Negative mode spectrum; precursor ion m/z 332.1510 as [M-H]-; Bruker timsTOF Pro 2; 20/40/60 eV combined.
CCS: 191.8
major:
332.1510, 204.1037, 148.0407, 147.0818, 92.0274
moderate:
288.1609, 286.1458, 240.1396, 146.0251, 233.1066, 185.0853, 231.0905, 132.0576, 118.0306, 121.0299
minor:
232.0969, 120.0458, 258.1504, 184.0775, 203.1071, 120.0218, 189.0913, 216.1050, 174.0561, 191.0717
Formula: C18H23NO5
Rdbe: 8
Smiles: O=C(O)CN(C(=O)c1ccc(OCC2CC2)cc1)C1CCOCC1
Name: 2-{1-[4-(cyclopropylmethoxy)phenyl]-N-(oxan-4-yl)formamido}acetic acid
